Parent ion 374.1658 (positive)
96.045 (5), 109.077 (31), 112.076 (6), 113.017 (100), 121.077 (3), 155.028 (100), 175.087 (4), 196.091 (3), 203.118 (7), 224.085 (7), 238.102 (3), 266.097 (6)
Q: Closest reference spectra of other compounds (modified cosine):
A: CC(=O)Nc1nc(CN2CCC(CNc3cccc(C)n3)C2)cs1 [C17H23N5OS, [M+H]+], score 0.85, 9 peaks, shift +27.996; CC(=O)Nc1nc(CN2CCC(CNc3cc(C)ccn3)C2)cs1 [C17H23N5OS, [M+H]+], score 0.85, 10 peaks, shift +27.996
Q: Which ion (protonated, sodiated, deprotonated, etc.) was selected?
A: [M+H]+
Q: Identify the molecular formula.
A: C18H23N5O2S
Q: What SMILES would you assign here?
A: CC(=O)Nc1nc(CN2CCCC(C(=O)Nc3cccc(C)n3)C2)cs1
Q: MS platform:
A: Bruker timsTOF Pro 2
Q: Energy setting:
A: 40 eV
Q: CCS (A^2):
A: 188.1
